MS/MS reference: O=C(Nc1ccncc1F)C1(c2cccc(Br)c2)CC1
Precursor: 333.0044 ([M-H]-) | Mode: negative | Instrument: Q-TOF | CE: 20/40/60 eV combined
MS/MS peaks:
**30-100%** 78.9182 [Br-], 333.0066 [C15H11BrFN2O-]
**5-30%** 221.0813, 312.9993 [C15H10BrN2O-]
CCS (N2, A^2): 169.5
